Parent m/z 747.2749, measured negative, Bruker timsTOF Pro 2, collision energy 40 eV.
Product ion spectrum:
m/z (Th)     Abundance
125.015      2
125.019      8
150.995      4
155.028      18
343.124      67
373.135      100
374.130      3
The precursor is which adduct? [2M-H]-. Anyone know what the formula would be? C18H22N4O3S. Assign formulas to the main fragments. 155.028 C6H7N2OS-, 150.995 C6H3N2OS-, 125.019 C5H5N2S-. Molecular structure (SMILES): CN(C)C(=O)c1cccc(CCNC(=O)Nc2nc3c(s2)COCC3)c1.
